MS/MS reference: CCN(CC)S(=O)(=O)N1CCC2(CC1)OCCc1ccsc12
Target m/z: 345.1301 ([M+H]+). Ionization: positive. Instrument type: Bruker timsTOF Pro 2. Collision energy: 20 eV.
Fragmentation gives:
high, above 30% of base peak: m/z 165.070, 345.131
mid, 5-30%: m/z 136.044, 163.059, 175.059, 181.069, 190.070, 192.085, 193.073, 208.080, 272.042, 327.120
low, below 5%: m/z 111.027, 149.043
Ion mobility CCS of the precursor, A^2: 176.4
